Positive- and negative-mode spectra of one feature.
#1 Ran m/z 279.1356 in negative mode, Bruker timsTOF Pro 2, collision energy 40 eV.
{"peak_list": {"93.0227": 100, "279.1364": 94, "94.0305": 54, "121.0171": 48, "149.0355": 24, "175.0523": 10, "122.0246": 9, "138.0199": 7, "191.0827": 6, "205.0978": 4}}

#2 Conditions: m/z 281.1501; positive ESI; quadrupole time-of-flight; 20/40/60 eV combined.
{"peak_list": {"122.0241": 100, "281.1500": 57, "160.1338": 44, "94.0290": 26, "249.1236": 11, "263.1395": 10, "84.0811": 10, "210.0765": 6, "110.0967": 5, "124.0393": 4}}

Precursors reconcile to 280.1429 from 279.1356 as [M-H]-; 280.1428 from 281.1501 as [M+H]+.
FORMULA: C14H20N2O4
FRAGMENTS: from the [M+H]+ precursor, 263.1395 C14H19N2O3+; 249.1236 C13H17N2O3+; 160.1338 C8H18NO2+; 122.0241 C6H4NO2+; 94.0290 C5H4NO+
SMILES: COCC1CN(C(=O)c2ccc(O)nc2)CC(C)(C)O1
